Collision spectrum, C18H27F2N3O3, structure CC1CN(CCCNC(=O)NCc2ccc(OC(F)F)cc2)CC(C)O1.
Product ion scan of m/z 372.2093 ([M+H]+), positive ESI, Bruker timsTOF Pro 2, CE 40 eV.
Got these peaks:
mz,intensity,formula
107.0498,21,
128.1078,7,C7H14NO+
130.1233,4,C7H16NO+
141.1035,6,C7H13N2O+
156.1393,12,C9H18NO+
157.0467,100,C8H7F2O+
173.1657,4,C9H21N2O+
181.1340,4,C10H17N2O+
189.1034,3,
199.1453,83,C10H19N2O2+
257.1108,60,C12H15F2N2O2+
Ion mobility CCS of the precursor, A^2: 183.8
